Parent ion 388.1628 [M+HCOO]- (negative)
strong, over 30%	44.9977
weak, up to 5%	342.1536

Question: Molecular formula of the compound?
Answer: C17H21N5O3
Question: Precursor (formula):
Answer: C18H22N5O5-
Question: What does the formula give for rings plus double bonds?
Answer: 10
Question: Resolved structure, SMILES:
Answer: N(Cc1ccc(C(=O)N2CCC(c3nc(C)no3)CC2)cc1)C(N)=O
Question: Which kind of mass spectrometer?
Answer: Orbitrap ID-X
Question: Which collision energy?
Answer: 20% (normalized)
